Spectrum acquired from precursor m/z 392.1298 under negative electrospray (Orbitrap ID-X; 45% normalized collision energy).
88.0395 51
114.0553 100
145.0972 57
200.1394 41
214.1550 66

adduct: [M-H]-
candidate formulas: C21H22F3NOS (-0.9 ppm), C14H23N3O10 (-3.2 ppm), C18H24ClN5OS (-4.9 ppm); 65 CHNOPSFCl formulas within 5 ppm
formula: C14H23N3O10
fragments: 145.0972 C6H13N2O2-, 114.0553 C5H8NO2-, 88.0395 C3H6NO2-
smiles: O=C(O)CN(CCN(CC(=O)O)CC(=O)O)CCN(CC(=O)O)CC(=O)O
name: Pentetic acid
